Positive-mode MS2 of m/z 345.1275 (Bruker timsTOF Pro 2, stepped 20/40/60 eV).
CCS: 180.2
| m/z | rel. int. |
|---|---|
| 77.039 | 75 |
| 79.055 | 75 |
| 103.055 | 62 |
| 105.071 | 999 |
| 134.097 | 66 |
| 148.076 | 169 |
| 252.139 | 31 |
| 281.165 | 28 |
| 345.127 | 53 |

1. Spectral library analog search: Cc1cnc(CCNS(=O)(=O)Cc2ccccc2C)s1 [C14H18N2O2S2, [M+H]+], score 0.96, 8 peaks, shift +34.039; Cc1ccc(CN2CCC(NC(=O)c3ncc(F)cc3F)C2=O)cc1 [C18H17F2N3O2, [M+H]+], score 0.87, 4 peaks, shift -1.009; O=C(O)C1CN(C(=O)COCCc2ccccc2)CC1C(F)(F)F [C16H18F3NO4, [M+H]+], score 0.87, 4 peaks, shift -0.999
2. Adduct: [M+H]+
3. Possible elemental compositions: C14H23ClF2O5 (0.0 ppm), C18H20N2O3S (+2.2 ppm), C19H21O4P (+7.2 ppm), C7H17F5N6O4 (-8.5 ppm), C14H24Cl2F2N2O (-9.2 ppm); 81 CHNOPSFCl formulas within 10 ppm
4. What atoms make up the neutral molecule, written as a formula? C18H20N2O3S
5. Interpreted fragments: 148.076 C9H10NO+; 134.097 C9H12N+; 105.071 C8H9+; 79.055 C6H7+; 77.039 C6H5+
6. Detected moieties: sulfonamide, benzene ring
7. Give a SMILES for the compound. Cc1cccc(CS(=O)(=O)NCC(C)c2nc3ccccc3o2)c1
